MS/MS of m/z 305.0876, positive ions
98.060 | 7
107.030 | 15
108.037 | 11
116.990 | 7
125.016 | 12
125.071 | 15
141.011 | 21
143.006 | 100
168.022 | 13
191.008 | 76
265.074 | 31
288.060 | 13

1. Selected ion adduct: [M+H]+
2. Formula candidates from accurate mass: C6H15ClF2N8S (+2.1 ppm), C10H18F2O6S (+3.6 ppm), C13H15ClF2N2O2 (+4.3 ppm), C9H19F2N2O3PS (-6.2 ppm), C10H19ClF2N2O2S (-6.8 ppm); 57 CHNOPSFCl formulas within 10 ppm
3. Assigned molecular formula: C13H15ClF2N2O2
4. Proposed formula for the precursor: C13H16ClF2N2O2+
5. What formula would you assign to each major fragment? 265.074 C13H14ClN2O2+; 191.008 C8H6ClF2O+; 143.006 C7H5ClF+
6. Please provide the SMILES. O=C1CCC(NCc2cc(Cl)ccc2OC(F)F)CN1
7. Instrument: Bruker timsTOF Pro 2
8. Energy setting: stepped 20/40/60 eV
9. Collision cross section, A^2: 182.6
